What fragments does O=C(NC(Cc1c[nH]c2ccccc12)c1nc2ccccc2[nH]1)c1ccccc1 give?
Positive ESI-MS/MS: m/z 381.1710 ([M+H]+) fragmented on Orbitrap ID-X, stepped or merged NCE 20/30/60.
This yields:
260.1181 , 100 / 381.1711 , 51 / 105.0332 , 36 / 130.0648 , 19 / 252.1130 , 17 / 131.0600 , 12 / 142.0648 , 8 / 95.0487 , 6
